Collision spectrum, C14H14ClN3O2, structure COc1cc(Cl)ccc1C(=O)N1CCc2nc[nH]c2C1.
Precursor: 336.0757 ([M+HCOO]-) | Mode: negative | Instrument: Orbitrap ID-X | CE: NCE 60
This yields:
strong (>30%): 41.9981 [CNO-] 44.9977 93.0453 [C5H5N2-]
medium (5-30%): 148.0510 [C7H6N3O-]
